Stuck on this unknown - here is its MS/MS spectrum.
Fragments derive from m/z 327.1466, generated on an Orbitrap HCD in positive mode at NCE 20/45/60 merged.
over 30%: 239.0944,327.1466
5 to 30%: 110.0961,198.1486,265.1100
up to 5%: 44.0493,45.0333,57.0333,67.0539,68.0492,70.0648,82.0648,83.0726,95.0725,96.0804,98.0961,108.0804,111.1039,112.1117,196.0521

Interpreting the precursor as [M+H]+ gives M = 327.1466 - 1.0073, i.e. 326.1393 Da.
Mass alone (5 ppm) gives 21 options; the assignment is C16H23ClN2O3, error -1.2 ppm, RDBE 6.
Fragment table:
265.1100 C14H18ClN2O+, loss of C2H6O2
239.0944 C12H16ClN2O+, loss of C4H8O2
198.1486 C11H20NO2+, loss of C5H4ClNO
112.1117 C7H14N+, loss of C9H10ClNO3
110.0961 C7H12N+, loss of C9H12ClNO3
96.0804 C6H10N+, loss of C10H14ClNO3
57.0333 C3H5O+, loss of C13H19ClN2O2
45.0333 C2H5O+, loss of C14H19ClN2O2
Candidate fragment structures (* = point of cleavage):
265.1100 *CC(*)CN1CCC(COc2ccncc2Cl)CC1
239.0944 *CN1CCC(COc2ccncc2Cl)CC1
198.1486 *CC1CCN(CC2COCCO2)CC1
112.1117 *CC1CCN(C*)CC1
Pretty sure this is 3-chloro-4-({1-[(1,4-dioxan-2-yl)methyl]piperidin-4-yl}methoxy)pyridine, C16H23ClN2O3, SMILES Clc1cnccc1OCC1CCN(CC2COCCO2)CC1.
